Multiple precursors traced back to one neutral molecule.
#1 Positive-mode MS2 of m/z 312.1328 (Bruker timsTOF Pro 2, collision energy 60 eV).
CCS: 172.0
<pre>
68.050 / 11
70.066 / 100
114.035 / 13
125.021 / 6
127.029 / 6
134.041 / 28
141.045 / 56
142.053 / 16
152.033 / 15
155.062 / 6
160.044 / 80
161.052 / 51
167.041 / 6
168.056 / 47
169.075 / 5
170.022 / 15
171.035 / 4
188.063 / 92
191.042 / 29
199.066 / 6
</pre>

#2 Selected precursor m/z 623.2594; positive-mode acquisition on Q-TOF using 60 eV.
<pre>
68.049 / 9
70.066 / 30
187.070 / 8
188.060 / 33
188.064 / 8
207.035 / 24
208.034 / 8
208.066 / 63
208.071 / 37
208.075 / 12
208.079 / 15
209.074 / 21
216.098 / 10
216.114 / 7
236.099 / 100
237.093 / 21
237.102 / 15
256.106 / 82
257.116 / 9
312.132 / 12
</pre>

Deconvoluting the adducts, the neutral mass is 311.1255 from 312.1328 as [M+H]+; 311.1261 from 623.2594 as [2M+H]+.
{"formula": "C15H16F3N3O", "fragments": "from the [M+H]+ precursor, 170.022 C8H3F3N+; 161.052 C9H6FN2+; 141.045 C9H5N2+; 70.066 C4H8N+; 68.050 C4H6N+", "smiles": "CCC(=O)N1CCC(Nc2cc(C#N)ccc2C(F)(F)F)C1"}
